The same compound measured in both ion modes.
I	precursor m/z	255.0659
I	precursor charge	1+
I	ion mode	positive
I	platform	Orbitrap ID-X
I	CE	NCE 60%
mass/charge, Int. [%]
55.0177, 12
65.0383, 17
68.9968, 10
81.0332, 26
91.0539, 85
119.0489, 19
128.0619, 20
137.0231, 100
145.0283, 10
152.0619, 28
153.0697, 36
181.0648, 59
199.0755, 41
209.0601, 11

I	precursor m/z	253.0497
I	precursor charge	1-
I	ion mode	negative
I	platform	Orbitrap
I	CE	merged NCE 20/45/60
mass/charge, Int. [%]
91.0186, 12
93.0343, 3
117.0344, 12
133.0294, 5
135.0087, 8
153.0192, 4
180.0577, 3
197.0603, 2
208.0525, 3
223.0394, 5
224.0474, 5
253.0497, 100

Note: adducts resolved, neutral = 254.0586 from 255.0659 as [M+H]+; 254.0570 from 253.0497 as [M-H]-.
Formula	C15H10O4
Fragments	from the [M-H]- precursor, 223.0394 C14H7O3-, 135.0087 C7H3O3-, 133.0294 C8H5O2-, 117.0344 C8H5O-, 91.0186 C6H3O-
Np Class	Shikimates and Phenylpropanoids; Flavonoids
Name	Hispidol
Smiles	Oc1ccc2c(c1)OC(=Cc1ccc(O)cc1)C2=O
